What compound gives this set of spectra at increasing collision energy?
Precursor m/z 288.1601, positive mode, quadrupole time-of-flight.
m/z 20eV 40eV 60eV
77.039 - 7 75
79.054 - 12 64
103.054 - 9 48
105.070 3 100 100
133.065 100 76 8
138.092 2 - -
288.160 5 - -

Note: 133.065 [C9H9O+] is the top peak at low CE, replaced by 105.070 [C8H9+] once the energy is high.
1. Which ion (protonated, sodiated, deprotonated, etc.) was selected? [M+H]+
2. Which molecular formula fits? C17H21NO3
3. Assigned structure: c1(C(=O)OCC2CC(=O)N(C3CC3)C2)cc(C)cc(C)c1
